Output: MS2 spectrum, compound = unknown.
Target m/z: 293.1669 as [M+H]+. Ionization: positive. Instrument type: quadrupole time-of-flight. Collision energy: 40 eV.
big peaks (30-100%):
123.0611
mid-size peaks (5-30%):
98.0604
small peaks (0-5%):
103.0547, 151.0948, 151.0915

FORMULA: C16H21FN2O2
SMILES: CCC(NC(=O)C1CCCC(=O)N1)c1ccc(C)c(F)c1
